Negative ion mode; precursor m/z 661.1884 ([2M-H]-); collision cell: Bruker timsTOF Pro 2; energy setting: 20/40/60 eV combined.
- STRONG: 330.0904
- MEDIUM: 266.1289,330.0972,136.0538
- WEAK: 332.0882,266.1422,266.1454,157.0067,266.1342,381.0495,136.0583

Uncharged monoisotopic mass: 331.0991
What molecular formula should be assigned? C16H17N3O3S
Compound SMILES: NS(=O)(=O)c1ccc(C(=O)NC2CCc3ccccc3C2)nc1
